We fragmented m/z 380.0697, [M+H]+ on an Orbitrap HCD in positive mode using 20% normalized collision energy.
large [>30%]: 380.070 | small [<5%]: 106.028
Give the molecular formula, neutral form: C19H13N3O4S. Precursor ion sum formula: C19H14N3O4S+. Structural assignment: O=C(Oc1ccc(NC2=NS(=O)(=O)c3ccccc32)cc1)c1cccnc1.
